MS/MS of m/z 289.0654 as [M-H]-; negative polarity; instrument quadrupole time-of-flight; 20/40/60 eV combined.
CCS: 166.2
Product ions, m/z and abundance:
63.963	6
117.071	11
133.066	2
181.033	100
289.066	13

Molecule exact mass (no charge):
290.0725
Any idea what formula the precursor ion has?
C14H13N2O3S-
What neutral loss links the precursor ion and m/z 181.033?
C5H4N2O
State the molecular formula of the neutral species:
C14H14N2O3S
How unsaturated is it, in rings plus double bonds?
9
Give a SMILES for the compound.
O=S(=O)(Nc1cccnc1O)c1ccc2c(c1)CCC2
